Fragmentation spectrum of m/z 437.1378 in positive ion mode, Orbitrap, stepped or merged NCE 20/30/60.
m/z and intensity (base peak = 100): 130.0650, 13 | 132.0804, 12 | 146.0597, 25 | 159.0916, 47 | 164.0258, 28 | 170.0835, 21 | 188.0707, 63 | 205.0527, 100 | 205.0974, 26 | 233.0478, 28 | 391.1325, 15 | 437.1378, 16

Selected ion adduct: [M+H]+. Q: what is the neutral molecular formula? C23H21ClN4O3. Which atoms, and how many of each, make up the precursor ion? C23H22ClN4O3+. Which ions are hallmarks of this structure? 159.0916 = tryptophan immonium; 130.0650 = indolylmethyl (quinolinium). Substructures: carboxylic acid; amide; benzene ring; indole; pyrazole; aryl chloride. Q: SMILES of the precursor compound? Cc1[nH]nc(-c2ccc(Cl)cc2)c1CC(=O)NC(Cc1c[nH]c2ccccc12)C(=O)O.
